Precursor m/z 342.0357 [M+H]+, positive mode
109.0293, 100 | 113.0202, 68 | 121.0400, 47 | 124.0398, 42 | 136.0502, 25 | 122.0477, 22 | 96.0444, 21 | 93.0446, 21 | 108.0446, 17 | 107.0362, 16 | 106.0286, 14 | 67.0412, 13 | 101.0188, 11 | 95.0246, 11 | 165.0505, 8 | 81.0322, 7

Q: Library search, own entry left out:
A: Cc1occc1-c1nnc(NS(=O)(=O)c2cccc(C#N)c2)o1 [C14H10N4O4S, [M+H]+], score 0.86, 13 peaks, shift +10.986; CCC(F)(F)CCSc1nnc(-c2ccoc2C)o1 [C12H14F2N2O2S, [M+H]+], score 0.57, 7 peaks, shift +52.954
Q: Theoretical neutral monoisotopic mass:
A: 341.0282
Q: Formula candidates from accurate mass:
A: C11H12ClN7S2 (0.0 ppm), C13H9F2N3O4S (+0.7 ppm), C9H11ClF2N5O3P (+8.3 ppm), C10H19Cl2F2NOS2 (+9.1 ppm), C12H11N3O7S (-9.8 ppm); 117 CHNOPSFCl formulas within 10 ppm
Q: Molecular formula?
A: C13H9F2N3O4S
Q: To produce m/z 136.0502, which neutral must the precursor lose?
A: C7H4F2O3S
Q: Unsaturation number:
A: 10
Q: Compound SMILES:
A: Cc1occc1-c1nnc(NS(=O)(=O)c2cc(F)ccc2F)o1
Q: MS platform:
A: Bruker timsTOF Pro 2
Q: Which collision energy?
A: 60 eV
Q: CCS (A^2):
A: 169.3
